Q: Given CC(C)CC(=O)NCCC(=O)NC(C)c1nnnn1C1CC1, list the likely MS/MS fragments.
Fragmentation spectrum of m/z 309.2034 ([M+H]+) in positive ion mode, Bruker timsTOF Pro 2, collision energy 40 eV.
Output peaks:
BIG PEAKS, 30-100%: m/z 85.065 [C5H9O+]; 102.091 [C5H12NO+]; 114.092 [C6H12NO+]; 156.103 [C8H14NO2+]
MID-SIZE PEAKS, 5-30%: m/z 72.044 [C3H6NO+]; 108.042; 113.073 [C5H9N2O+]; 125.073; 137.083 [C6H9N4+]
SMALL PEAKS, 0-5%: m/z 128.106 [C7H14NO+]
